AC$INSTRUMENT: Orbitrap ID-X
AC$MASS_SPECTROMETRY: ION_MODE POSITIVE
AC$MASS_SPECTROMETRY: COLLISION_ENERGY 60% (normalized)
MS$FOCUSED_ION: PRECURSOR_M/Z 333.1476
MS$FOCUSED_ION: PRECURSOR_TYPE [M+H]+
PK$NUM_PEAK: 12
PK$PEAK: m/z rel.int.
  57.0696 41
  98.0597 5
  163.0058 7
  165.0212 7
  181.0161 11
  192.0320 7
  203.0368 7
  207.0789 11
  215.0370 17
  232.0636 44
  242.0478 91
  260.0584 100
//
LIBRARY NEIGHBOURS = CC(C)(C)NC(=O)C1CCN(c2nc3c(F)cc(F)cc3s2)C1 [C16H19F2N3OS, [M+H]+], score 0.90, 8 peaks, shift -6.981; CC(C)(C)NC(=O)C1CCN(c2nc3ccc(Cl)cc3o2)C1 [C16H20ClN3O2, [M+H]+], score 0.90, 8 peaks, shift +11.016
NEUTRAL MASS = 332.1404
FORMULA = C17H21ClN4O
FRAGMENTS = 260.0584 C13H11ClN3O+; 242.0478 C13H9ClN3+; 232.0636 C12H11ClN3+
DIAGNOSTIC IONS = 57.0696 = butyl cation
GROUPS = amide, benzene ring, pyrrolidine, aryl chloride
SMILES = CC(C)(C)NC(=O)C1CCN(c2cnc3cc(Cl)ccc3n2)C1
